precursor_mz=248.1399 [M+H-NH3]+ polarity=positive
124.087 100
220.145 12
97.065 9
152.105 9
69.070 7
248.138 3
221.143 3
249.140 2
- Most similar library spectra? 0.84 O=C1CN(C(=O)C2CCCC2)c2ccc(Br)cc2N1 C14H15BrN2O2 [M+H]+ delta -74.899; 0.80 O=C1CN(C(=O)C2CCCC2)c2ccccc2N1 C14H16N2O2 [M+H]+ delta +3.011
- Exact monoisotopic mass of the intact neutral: 264.1586
- Formula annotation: C13H20N4O2
- Fragment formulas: 220.145 C12H18N3O+, 124.087 C6H10N3+, 97.065 C6H9O+
- What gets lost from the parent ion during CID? CO (carbon monoxide) to 220.145
- Predicted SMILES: CC(Cn1cccn1)(NC(=O)C1CCCC1)C(N)=O
- Compound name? 2-(cyclopentylformamido)-2-methyl-3-(1H-pyrazol-1-yl)propanamide
- MS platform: Bruker timsTOF Pro 2
- Collision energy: 20 eV
- CCS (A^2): 160.7
